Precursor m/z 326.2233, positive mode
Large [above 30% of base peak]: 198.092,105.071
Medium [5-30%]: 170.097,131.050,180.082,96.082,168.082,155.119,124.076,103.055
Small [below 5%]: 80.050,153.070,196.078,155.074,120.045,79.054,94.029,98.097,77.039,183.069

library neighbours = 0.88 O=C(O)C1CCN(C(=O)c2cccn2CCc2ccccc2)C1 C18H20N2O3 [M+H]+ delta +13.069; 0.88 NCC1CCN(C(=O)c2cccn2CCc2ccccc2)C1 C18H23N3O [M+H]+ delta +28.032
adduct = [M+H]+
candidate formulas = C20H27N3O (+1.9 ppm), C10H25F2N9O (+3.1 ppm), C10H28FN9S (-3.7 ppm), C15H27F4N3 (+5.9 ppm), C16H33ClFNO2 (-7.3 ppm); 16 CHNOPSFCl formulas within 10 ppm
formula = C20H27N3O
fragments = 198.092 C13H12NO+, 180.082 C13H10N+, 170.097 C12H12N+, 168.082 C12H10N+, 155.119 C8H15N2O+, 124.076 C7H10NO+, 105.071 C8H9+, 96.082 C6H10N+
name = methyl({1-[1-(2-phenylethyl)-1H-pyrrole-2-carbonyl]piperidin-3-yl}methyl)amine
smiles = CNCC1CCCN(C(=O)c2cccn2CCc2ccccc2)C1
instrument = Bruker timsTOF Pro 2
collision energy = 40 eV
ccs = 171.8
